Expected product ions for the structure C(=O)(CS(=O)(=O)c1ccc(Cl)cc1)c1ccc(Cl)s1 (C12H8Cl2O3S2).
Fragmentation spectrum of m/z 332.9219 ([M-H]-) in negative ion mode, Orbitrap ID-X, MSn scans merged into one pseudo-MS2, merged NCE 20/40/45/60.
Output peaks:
peakList = {59.9674: 7, 60.9752: 25, 63.9623: 8, 126.9956: 12, 166.9904: 10, 190.9726: 19, 214.9572: 100, 332.9221: 23}
